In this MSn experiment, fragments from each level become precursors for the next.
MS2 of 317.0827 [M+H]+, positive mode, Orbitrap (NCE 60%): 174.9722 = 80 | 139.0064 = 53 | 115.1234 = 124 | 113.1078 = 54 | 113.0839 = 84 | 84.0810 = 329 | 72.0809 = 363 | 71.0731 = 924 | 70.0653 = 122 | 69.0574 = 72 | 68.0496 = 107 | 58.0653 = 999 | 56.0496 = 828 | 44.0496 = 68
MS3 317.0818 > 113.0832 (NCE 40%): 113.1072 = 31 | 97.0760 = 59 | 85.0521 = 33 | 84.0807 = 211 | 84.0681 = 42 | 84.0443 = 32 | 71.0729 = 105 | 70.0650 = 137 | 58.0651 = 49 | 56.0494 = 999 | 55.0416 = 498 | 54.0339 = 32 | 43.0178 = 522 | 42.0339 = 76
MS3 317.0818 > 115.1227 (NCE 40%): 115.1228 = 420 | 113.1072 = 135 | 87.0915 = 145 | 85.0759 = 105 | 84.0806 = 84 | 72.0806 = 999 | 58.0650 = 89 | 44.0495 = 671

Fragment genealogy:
C14H19Cl2N2O2+ -(C8H8Cl2NO)-> C6H11NO+
C14H19Cl2N2O2+ -(C8H4Cl2O2)-> C6H15N2+
Q: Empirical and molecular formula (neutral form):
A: C14H18Cl2N2O2
Q: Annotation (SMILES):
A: N1(CC)CCN(C(=O)COc2ccc(Cl)cc2Cl)CC1
